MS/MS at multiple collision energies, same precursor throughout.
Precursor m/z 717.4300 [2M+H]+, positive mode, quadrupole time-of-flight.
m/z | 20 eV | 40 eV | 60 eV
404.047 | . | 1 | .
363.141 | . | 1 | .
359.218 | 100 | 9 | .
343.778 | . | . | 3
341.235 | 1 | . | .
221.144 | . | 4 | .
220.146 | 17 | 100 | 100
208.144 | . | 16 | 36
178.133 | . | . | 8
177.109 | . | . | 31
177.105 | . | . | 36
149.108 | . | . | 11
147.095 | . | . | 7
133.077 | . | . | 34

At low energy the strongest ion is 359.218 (C18H27N6O2+), but at high energy 220.146 (C12H18N3O+) outgrows it.
Fragments: 359.218 C18H27N6O2+; 220.146 C12H18N3O+; 208.144 C11H18N3O+; 149.108 C9H13N2+; 133.077 C8H9N2+
Formula: C18H26N6O2
Smiles: CCN1C(=O)CCC(CNC(=O)c2n[nH]c(C)c2C)C1c1cnn(C)c1
